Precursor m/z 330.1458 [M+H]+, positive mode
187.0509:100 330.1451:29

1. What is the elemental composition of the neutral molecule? C17H19N3O4
2. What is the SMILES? Cc1noc(-c2ccccc2C(=O)NCC2OC(=O)CC2(C)C)n1
3. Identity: N-[(3,3-dimethyl-5-oxooxolan-2-yl)methyl]-2-(3-methyl-1,2,4-oxadiazol-5-yl)benzamide
4. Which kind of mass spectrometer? Bruker timsTOF Pro 2
5. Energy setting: 20 eV
